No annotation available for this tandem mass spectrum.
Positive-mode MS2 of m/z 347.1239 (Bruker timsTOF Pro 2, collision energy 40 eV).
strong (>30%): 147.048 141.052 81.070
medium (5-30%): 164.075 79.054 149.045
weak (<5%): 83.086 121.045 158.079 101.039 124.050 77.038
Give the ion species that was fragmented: [M+H]+
Which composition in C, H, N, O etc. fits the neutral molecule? C15H20F2N2O3S
Functional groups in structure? sulfone; urea; benzene ring; aryl fluoride
Elucidated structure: O=C(NCCc1ccc(F)c(F)c1)NCC1CCS(=O)(=O)CC1
